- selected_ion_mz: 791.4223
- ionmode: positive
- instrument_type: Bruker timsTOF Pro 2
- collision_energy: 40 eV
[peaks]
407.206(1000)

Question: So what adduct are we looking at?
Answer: [2M+Na]+
Question: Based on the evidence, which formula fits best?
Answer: C21H28N4O3
Question: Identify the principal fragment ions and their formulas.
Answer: 407.206 C21H28N4NaO3+
